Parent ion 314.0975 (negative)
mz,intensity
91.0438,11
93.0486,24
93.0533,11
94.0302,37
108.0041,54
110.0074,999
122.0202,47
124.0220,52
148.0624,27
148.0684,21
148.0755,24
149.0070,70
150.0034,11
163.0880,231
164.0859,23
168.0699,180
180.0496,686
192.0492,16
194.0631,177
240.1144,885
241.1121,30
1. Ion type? [M-H]-
2. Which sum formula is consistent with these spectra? C16H17N3O2S
3. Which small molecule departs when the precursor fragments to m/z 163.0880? C7H5NOS
4. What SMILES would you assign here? CN(C)C(=O)c1ccc(NC(=O)CSc2ccccn2)cc1
5. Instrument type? Bruker timsTOF Pro 2
6. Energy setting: 40 eV
7. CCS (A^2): 182.6
